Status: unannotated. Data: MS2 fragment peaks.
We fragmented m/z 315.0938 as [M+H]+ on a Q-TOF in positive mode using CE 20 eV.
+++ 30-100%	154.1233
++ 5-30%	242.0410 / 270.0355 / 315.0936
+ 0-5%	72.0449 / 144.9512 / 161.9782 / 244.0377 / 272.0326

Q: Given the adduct [M+H]+, what is the neutral mass? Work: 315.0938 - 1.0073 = 314.0865 Da.
67 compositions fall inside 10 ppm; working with C14H19ClN2O2S (+3.0 ppm; RDBE 6).
Diagnostic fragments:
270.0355 C12H13ClNO2S+, loss of dimethylamine or ethylamine (C2H7N)
242.0410 C11H13ClNOS+, loss of C3H7NO
154.1233 C9H16NO+, loss of C5H4ClNOS
Taken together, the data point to C1C(NC(=O)c2sccc2Cl)CCCC1C(=O)N(C)C (C14H19ClN2O2S).
